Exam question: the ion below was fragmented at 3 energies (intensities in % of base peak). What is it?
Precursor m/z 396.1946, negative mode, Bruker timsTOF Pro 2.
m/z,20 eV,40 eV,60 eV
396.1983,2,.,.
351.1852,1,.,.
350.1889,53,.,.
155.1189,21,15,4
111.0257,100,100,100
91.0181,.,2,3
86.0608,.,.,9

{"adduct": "[M+HCOO]-", "fragments": "350.1889 C18H25FN3O3-; 155.1189 C8H15N2O-; 111.0257 C6H4FO-", "formula": "C18H26FN3O3", "smiles": "CCNC(=O)C1CCCN(C(=O)NC(C)COc2ccc(F)cc2)C1"}
